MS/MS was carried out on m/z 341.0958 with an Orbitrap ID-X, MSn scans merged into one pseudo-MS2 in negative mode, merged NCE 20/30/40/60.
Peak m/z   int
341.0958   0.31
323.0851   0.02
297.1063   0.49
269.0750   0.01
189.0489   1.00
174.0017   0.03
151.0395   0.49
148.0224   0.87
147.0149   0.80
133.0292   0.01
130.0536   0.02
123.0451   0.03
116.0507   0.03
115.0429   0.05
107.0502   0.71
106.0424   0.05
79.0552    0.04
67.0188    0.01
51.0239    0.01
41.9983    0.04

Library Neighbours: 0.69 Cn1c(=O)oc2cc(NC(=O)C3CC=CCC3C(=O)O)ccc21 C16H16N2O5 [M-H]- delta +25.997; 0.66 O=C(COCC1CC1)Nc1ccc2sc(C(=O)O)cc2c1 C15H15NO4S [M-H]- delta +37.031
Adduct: [M-H]-
Candidate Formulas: C18H18N2O3S (-2.2 ppm), C11H20F5O4P (+3.3 ppm), C11H18N8OS2 (-4.2 ppm), C12H23ClN2O5S (+4.3 ppm); 49 CHNOPSFCl formulas within 5 ppm
Formula: C18H18N2O3S
Smiles: c1cc(-c2csc(C)n2)ccc1NC(=O)C1CC=CCC1C(=O)O
